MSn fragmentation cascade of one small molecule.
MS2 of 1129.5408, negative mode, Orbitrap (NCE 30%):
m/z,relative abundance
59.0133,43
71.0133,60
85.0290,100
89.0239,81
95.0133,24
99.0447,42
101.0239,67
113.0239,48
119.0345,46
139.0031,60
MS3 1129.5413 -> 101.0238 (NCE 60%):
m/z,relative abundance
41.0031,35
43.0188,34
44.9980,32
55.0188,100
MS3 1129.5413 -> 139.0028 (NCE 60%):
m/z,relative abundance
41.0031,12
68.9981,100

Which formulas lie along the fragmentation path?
C55H85O24- -(C51H80O21)-> C4H5O3-
{"adduct": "[M-H]-", "formula": "C55H86O24", "class": "Terpene glycosides", "smiles": "CC1(C)CC2C3=CCC4C5(C)CCC(OC6OC(C(=O)O)C(OC7OC(CO)C(O)C(O)C7O)C(O)C6OC6OC(CO)C(O)C(O)C6O)C(C)(CO)C5CCC4(C)C3(C)CC(O)C2(COC(C)=O)C(O)C1OC(=O)C(C)=CC", "main_genus": "Aesculus"}
